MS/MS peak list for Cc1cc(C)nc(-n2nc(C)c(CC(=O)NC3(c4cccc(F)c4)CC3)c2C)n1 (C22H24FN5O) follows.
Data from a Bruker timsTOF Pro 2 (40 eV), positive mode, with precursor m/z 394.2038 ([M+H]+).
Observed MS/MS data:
215.130 [100]; 175.111 [16]; 243.125 [12]; 174.104 [10]; 394.206 [7]; 152.088 [6]; 135.061 [4]; 188.120 [3]; 201.114 [3]
